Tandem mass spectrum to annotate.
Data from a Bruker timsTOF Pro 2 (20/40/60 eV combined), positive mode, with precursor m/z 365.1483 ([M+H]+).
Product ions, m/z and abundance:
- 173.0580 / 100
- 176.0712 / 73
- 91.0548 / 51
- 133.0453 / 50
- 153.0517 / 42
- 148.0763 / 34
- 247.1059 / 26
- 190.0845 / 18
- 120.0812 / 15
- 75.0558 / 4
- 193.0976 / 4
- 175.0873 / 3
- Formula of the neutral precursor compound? C19H19F3N2O2
- Annotation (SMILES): CC(NC(=O)CNC(=O)Cc1ccccc1)c1cccc(C(F)(F)F)c1
